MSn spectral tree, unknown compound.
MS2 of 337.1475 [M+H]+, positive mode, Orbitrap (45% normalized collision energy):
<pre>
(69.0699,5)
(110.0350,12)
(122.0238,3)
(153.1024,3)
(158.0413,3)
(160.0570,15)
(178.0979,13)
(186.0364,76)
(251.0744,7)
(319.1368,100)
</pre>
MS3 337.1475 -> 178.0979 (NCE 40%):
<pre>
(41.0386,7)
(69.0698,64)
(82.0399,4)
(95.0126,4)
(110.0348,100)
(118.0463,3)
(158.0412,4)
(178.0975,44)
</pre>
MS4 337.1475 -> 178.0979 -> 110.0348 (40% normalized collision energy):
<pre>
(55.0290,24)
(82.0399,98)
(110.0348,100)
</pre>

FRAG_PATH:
C16H19F2N4O2+ -(C7H7F2NO)-> C9H12N3O+ -(C5H8)-> C4H4N3O+
Determine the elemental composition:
C16H18F2N4O2
Tentative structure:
O=C(Nc1cc(C2CCCC2)[nH]n1)c1ccc(OCC(F)F)nc1
